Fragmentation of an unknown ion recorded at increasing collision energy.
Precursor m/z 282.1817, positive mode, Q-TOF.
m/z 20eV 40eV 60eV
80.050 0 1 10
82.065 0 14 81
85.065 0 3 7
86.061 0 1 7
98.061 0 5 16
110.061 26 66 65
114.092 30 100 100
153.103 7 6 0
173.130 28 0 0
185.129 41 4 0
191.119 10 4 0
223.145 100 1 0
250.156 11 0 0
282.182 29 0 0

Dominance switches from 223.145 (C12H19N2O2+) to 114.092 (C6H12NO+) across the collision energy range.
{"adduct": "[M+H]+", "fragments": "250.156 C13H20N3O2+, 223.145 C12H19N2O2+, 185.129 C9H17N2O2+, 173.130 C8H17N2O2+, 114.092 C6H12NO+, 110.061 C6H8NO+, 98.061 C5H8NO+, 82.065 C5H8N+", "formula": "C14H23N3O3", "smiles": "CNC(=O)C1(COC)CCCN1Cc1nc(C)c(C)o1", "name": "1-[(4,5-dimethyl-1,3-oxazol-2-yl)methyl]-2-(methoxymethyl)-N-methylpyrrolidine-2-carboxamide"}
